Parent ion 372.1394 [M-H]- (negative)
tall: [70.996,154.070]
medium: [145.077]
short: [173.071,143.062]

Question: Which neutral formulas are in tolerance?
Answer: C19H23N3O3S (+1.8 ppm), C13H25F2N3O5S (-4.3 ppm), C17H20FN7S (-4.9 ppm), C8H20F5N7O4 (-8.1 ppm); 87 CHNOPSFCl formulas within 10 ppm
Question: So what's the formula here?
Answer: C19H23N3O3S
Question: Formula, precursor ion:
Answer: C19H22N3O3S-
Question: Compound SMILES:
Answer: Cc1nc(C(C)(C)C)sc1C(=O)NCc1cccc(N2CCOC2=O)c1
Question: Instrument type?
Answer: Bruker timsTOF Pro 2
Question: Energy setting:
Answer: 40 eV
Question: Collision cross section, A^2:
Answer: 198.4
